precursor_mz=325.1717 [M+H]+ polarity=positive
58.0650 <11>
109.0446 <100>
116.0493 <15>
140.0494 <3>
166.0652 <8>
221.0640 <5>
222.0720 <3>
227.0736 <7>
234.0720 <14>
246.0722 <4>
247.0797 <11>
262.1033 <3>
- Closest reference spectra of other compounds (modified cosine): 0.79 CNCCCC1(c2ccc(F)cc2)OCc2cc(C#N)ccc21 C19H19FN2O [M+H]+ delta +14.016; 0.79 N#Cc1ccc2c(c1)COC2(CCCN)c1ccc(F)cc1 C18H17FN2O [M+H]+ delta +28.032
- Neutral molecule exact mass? 324.1638
- Formula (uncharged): C20H21FN2O
- Do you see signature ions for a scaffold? 109.0446 = fluorobenzyl; 58.0650 = dimethyliminium
- What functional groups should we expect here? tertiary amine; nitrile; benzene ring; aryl fluoride
- Best-matching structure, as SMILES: CN(C)CCCC1(c2ccc(F)cc2)OCc2cc(C#N)ccc21
- Common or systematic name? Escitalopram
- MS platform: Orbitrap ID-X
- Energy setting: NCE 60
